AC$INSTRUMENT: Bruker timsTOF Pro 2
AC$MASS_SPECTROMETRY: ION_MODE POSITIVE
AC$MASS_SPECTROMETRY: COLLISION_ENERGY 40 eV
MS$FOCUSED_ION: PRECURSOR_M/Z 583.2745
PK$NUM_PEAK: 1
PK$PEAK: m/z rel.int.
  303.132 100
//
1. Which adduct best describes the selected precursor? [2M+Na]+
2. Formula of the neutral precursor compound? C14H20N2O4
